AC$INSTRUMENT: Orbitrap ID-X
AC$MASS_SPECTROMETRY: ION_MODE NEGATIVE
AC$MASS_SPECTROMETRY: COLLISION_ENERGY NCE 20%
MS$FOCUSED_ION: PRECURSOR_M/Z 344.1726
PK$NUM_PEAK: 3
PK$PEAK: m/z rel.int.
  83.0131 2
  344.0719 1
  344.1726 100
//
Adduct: [M-H]-
Formula: C17H23N5O3
Smiles: CCc1nc(C2CCN(C(=O)c3ccc(OC)nc3OC)CC2)n[nH]1
Name: 3-[4-(5-ETHYL-4H-1,2,4-TRIAZOL-3-YL)PIPERIDINE-1-CARBONYL]-2,6-DIMETHOXYPYRIDINE
